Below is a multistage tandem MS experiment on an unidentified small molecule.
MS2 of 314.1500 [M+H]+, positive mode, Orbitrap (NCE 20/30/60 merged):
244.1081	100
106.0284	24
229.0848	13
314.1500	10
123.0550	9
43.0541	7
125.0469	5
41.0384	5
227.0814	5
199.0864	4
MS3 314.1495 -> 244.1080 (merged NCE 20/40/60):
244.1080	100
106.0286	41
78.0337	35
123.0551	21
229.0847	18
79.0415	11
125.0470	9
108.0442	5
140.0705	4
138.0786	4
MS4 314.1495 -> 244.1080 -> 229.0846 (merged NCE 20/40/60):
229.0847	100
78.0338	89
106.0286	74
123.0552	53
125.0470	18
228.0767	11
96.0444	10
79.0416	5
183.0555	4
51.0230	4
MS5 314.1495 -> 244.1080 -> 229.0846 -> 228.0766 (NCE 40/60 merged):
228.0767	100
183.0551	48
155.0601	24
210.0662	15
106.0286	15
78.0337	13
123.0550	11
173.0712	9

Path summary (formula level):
C17H20N3O3+ -(C4H6O)-> C13H14N3O2+ -(CH3)-> C12H11N3O2+ -(H)-> C12H10N3O2+
FORMULA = C17H19N3O3
SMILES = COc1cc(NC(=O)c2cccnc2)ccc1NC(=O)C(C)C
